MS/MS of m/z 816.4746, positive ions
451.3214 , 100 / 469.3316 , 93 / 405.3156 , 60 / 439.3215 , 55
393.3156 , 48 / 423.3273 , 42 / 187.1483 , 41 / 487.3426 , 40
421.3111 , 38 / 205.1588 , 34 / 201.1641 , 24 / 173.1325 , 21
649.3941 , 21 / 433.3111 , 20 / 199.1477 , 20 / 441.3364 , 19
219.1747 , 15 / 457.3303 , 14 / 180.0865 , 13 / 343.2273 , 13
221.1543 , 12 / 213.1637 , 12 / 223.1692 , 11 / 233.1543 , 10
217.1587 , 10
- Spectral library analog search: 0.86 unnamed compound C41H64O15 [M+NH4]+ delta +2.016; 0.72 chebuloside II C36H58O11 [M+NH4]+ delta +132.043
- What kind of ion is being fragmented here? [M+NH4]+
- Exact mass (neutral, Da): 798.4402
- What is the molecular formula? C41H66O15
- Key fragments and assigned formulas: 487.3426 C30H47O5+; 469.3316 C30H45O4+; 451.3214 C30H43O3+; 439.3215 C29H43O3+; 423.3273 C29H43O2+; 405.3156 C29H41O+; 393.3156 C28H41O+; 187.1483 C14H19+
- Based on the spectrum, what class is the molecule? Lipids and lipid-like molecules > Prenol lipids > Terpene glycosides
- Structural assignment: CC1(CO)CCC2(C(=O)OC3OC(CO)C(O)C(O)C3O)CCC3(C)C(=CCC4C5(C)CC(O)C(OC6OCC(O)C(O)C6O)C(C)(CO)C5CCC43C)C2C1
- Instrument: Orbitrap ID-X
- Collision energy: NCE 20%
